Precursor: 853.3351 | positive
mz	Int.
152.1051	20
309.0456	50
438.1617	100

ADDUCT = [2M+Na]+
FORMULA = C19H24F3N3O4
FRAGMENTS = 152.1051 C7H15NNaO+
GROUPS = lactam, urea, benzene ring, trifluoromethyl
SMILES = C(C)OC1CC(N(C)C(=O)NC2CCN(c3cccc(OC(F)(F)F)c3)C2=O)C1
INSTRUMENT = Bruker timsTOF Pro 2
COLLISION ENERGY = 60 eV
CCS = 275.4
